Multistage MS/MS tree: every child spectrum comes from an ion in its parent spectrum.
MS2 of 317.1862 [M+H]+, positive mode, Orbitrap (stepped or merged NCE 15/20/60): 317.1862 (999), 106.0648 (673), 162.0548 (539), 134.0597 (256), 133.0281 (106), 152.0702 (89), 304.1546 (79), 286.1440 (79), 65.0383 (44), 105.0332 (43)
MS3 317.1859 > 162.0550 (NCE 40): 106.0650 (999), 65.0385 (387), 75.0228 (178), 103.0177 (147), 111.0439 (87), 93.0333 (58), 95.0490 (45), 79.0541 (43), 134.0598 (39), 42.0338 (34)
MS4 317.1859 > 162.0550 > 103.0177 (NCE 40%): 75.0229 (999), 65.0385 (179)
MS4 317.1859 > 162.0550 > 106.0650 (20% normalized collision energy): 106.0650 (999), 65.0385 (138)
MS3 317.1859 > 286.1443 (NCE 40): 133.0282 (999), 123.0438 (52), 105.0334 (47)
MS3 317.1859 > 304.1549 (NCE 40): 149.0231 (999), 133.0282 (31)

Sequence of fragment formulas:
C18H25N2O3+ -(C9H17NO)-> C9H8NO2+ -(C2H5NO)-> C7H3O+
C18H25N2O3+ -(C9H17NO)-> C9H8NO2+ -(C2O2)-> C7H8N+
C18H25N2O3+ -(CH5N)-> C17H20NO3+
FORMULA: C18H24N2O3
SMILES: CNC(=O)c1cccc(C(=O)N2CCC(C3CCOCC3)C2)c1
